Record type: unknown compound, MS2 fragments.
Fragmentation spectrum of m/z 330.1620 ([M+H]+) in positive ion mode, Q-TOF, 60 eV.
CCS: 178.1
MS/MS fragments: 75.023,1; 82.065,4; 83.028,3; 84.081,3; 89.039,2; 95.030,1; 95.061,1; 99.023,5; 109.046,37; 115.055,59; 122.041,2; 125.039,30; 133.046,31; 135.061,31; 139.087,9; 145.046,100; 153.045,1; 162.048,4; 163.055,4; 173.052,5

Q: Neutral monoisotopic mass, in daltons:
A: 329.1540
Q: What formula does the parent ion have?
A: C18H21FN3O2+
Q: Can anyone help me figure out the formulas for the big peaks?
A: 145.046 C10H6F+, 135.061 C9H8F+, 133.046 C9H6F+, 109.046 C7H6F+, 99.023 C8H3+
Q: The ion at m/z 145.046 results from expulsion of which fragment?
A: C8H15N3O2
Q: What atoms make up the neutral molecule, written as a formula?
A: C18H20FN3O2
Q: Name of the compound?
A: 1-[2-(2-fluorophenyl)cyclopropanecarbonyl]-3-(3-methyl-1,2,4-oxadiazol-5-yl)piperidine
Q: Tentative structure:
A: Cc1noc(C2CCCN(C(=O)C3CC3c3ccccc3F)C2)n1
